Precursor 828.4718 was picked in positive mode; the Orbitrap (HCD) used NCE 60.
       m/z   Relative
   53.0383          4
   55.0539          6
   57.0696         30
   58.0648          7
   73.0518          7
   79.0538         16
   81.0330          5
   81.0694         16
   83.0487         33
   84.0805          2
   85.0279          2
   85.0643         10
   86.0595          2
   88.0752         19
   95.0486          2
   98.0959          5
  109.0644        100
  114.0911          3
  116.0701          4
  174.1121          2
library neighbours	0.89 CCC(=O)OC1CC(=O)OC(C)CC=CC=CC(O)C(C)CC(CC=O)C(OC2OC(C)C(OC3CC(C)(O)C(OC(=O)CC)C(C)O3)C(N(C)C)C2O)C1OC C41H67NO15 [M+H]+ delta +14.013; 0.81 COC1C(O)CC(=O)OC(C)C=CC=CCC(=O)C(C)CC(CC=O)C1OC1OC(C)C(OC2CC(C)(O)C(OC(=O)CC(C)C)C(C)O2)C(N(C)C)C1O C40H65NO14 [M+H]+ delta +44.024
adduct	[M+H]+
formula	C42H69NO15
precursor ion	C42H70NO15+
class	Organooxygen compounds / Carbohydrates and carbohydrate conjugates
smiles	COC1C(OC(C)=O)CC(=O)OC(C)CC=CC=CC(O)C(C)CC(CC=O)C1OC1OC(C)C(OC2CC(C)(O)C(OC(=O)CC(C)C)C(C)O2)C(N(C)C)C1O
name	josamycin
